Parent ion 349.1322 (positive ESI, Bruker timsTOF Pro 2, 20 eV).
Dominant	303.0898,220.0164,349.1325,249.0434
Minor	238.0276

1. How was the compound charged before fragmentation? [M+H]+
2. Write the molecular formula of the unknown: C18H21ClN2O3
3. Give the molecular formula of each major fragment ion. 303.0898 C16H16ClN2O2+, 249.0434 C12H10ClN2O2+, 220.0164 C11H7ClNO2+
4. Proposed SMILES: CCOC1CCN(C(=O)c2nc(-c3ccc(Cl)cc3)oc2C)CC1
